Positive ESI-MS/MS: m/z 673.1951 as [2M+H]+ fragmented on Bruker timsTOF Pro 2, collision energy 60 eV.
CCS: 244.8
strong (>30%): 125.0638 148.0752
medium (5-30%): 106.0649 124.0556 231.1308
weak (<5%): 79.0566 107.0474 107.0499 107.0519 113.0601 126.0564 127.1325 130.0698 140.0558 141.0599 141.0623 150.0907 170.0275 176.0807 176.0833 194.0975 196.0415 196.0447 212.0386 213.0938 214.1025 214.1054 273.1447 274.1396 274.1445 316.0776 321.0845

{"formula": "C16H17FN2O3S", "fragments": "148.0752 C9H10NO+, 124.0556 C7H7FN+, 106.0649 C7H8N+", "rdbe": "9", "smiles": "CC(=O)Nc1cc(S(=O)(=O)Nc2ccc(C)c(F)c2)ccc1C"}
